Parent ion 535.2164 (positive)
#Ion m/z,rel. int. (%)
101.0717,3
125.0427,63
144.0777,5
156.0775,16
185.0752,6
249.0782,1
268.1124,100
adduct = [2M+H]+
formula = C12H17N3O2S
fragments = 185.0752 C8H13N2OS+, 156.0775 C6H10N3O2+, 125.0427 C7H9S+
smiles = CCc1ccc(CNC(=O)NC2CNC(=O)C2)s1
instrument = Bruker timsTOF Pro 2
collision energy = 20 eV
ccs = 220.2
